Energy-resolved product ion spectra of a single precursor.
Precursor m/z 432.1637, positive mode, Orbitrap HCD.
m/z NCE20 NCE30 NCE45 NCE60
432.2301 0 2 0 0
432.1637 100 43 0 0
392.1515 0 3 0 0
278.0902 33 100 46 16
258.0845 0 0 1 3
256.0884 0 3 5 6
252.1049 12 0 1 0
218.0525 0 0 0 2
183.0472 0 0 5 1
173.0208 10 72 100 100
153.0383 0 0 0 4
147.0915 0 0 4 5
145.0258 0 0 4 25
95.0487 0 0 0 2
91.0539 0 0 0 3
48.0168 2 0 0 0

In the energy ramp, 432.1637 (C21H21F3N5O2+) starts as the base peak and 173.0208 (C8H4F3O+) ends as it.
Question: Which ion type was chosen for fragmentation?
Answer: [M+H]+
Question: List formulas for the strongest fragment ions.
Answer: 278.0902 C14H11F3N3+; 173.0208 C8H4F3O+; 145.0258 C7H4F3+
Question: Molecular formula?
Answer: C21H20F3N5O2
Question: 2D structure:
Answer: CC(C)c1cc(=O)nc(-n2nc(C3CC3)cc2NC(=O)c2ccccc2C(F)(F)F)[nH]1
